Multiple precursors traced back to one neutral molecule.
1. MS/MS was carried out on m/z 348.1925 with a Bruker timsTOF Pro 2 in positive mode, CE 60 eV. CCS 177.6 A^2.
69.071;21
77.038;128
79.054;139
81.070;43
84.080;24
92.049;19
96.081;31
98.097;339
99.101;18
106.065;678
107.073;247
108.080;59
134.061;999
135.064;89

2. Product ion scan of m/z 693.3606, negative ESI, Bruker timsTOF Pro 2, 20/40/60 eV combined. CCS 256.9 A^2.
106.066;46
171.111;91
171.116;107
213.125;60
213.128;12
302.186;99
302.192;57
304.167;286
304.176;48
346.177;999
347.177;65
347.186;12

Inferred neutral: 347.1852 from 348.1925 as [M+H]+, 347.1839 from 693.3606 as [2M-H]-
Formula: C18H25N3O4. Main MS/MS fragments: from the [2M-H]- precursor, 346.177 C18H24N3O4-; 304.167 C16H22N3O3-; 302.186 C17H24N3O2-; 213.125 C10H17N2O3-; 106.066 C7H8N-. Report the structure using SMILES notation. CC(=O)N(CC(=O)O)C1CCCN(C(=O)Cc2ccc(C)nc2)CC1. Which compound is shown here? 2-(N-{1-[2-(6-methylpyridin-3-yl)acetyl]azepan-4-yl}acetamido)acetic acid.
